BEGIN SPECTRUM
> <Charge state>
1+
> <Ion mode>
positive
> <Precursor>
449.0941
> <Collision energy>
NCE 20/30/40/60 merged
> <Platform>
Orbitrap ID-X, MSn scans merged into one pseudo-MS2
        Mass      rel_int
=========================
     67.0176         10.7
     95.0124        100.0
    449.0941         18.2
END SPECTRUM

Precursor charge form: [M+H]+
Neutral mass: 448.0875
Based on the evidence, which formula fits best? C19H20N4O5S2
Parent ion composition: C19H21N4O5S2+
Molecular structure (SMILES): O=S(=O)(c1cc(-c2noc(C3CCC3)n2)cs1)N1CCN(C(=O)c2ccoc2)CC1
Which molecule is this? 1-{[4-(5-CYCLOBUTYL-1,2,4-OXADIAZOL-3-YL)THIOPHEN-2-YL]SULFONYL}-4-(FURAN-3-CARBONYL)PIPERAZINE
